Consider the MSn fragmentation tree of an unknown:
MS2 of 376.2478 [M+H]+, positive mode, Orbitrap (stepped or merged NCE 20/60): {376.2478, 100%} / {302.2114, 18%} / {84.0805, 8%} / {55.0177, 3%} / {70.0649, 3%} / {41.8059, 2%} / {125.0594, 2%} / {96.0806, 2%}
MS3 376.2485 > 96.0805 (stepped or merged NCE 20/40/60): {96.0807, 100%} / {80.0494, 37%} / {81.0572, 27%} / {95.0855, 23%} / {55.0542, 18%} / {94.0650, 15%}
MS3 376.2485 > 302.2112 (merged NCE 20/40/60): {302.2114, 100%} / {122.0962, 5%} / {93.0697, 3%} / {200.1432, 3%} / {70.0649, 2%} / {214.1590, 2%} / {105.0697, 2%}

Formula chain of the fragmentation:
C22H34NO4+ -(C16H24O4)-> C6H10N+
C22H34NO4+ -(C3H6O2)-> C19H28NO2+
What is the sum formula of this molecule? C22H33NO4
Which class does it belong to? Alkaloids and derivatives > Stemona alkaloids
SMILES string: CCC1C2CCCCN3C(C4CC(C)C(=O)O4)CC(C4C(C)C(=O)OC14)C23
